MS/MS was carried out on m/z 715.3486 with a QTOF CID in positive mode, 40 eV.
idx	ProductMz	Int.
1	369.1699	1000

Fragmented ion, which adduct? [2M+Na]+
Which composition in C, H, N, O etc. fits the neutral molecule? C21H22N4O
